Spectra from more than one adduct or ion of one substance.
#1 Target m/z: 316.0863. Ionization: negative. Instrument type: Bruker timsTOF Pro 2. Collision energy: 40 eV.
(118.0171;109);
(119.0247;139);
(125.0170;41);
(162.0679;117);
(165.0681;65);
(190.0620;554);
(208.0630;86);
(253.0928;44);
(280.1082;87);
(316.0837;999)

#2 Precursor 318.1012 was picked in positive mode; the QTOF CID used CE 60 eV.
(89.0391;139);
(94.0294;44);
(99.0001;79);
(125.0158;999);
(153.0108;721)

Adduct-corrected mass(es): 317.0936 from 316.0863 as [M-H]-, 317.0939 from 318.1012 as [M+H]+.
{"formula": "C16H16ClN3O2", "fragments": "from the [M-H]- precursor, 280.1082 C16H14N3O2-, 190.0620 C9H8N3O2-, 162.0679 C8H8N3O-, 125.0170 C7H6Cl-, 119.0247 C6H3N2O-", "smiles": "Cc1ccc(C(=O)Nc2ccnc(C(=O)N(C)C)c2)cc1Cl"}
